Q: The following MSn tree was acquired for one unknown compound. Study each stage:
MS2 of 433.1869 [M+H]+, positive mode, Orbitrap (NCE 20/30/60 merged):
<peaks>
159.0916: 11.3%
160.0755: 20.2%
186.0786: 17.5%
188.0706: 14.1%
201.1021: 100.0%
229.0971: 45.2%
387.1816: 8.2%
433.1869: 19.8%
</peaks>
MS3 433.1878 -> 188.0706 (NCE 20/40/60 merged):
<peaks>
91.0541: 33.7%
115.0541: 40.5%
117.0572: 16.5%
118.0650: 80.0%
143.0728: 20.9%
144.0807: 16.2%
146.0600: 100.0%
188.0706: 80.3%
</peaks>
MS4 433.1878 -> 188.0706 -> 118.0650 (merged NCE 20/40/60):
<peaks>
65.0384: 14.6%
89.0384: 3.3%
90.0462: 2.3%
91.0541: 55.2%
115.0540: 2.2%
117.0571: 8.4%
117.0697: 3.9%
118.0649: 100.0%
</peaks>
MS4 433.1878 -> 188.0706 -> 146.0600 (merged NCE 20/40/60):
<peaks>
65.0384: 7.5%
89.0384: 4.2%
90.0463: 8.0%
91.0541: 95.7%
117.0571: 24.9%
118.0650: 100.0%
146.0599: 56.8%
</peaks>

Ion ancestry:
C24H25N4O4+ -(C13H15N3O2)-> C11H10NO2+ -(C3H2O2)-> C8H8N+
C24H25N4O4+ -(C13H15N3O2)-> C11H10NO2+ -(C2H2O)-> C9H8NO+
{"formula": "C24H24N4O4", "smiles": "COc1ccc(-c2n[nH]c(C)c2CC(=O)NC(Cc2c[nH]c3ccccc23)C(=O)O)cc1"}
